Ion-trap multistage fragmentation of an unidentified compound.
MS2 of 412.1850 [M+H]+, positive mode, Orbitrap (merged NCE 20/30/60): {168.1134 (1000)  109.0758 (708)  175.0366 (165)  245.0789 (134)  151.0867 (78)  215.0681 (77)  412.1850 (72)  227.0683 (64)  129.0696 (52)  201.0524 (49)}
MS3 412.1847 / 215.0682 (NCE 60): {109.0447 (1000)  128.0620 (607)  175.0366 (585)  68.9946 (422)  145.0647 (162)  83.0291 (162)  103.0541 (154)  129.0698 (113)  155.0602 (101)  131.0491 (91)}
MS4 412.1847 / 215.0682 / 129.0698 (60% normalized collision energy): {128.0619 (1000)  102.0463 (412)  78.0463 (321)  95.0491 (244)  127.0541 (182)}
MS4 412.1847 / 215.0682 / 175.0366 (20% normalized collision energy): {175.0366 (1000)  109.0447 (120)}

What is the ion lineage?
C20H25F3N3O3+, minus C9H15N3O2 gives C11H10F3O+, minus CHF3O gives C10H9+
C20H25F3N3O3+, minus C9H15N3O2 gives C11H10F3O+, minus C3H4 gives C8H6F3O+
Formula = C20H24F3N3O3
Smiles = Cc1c(CCC(=O)NC2(c3cccc(OC(F)(F)F)c3)CCOCC2)cnn1C
